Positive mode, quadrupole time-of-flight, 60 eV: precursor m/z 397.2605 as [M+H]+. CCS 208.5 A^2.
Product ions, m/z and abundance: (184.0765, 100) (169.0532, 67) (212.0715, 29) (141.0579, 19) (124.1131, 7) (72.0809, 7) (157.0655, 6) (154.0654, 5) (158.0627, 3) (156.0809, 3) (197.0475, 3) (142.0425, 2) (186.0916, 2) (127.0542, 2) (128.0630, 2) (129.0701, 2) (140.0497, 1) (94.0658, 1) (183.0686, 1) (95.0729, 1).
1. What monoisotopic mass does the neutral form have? 396.2525
2. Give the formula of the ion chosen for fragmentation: C23H33N4O2+
3. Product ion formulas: 212.0715 C13H10NO2+, 184.0765 C12H10NO+, 141.0579 C10H7N+, 124.1131 C8H14N+, 72.0809 C4H10N+
4. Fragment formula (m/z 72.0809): C4H10N+
5. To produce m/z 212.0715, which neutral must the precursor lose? C10H23N3
6. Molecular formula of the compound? C23H32N4O2
7. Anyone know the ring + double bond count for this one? 10
8. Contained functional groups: amide, methoxy, tertiary amine, benzene ring, pyridine, piperidine
9. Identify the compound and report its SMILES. COc1ccc(-c2cncc(C(=O)NCC3CCN(CCN(C)C)CC3)c2)cc1
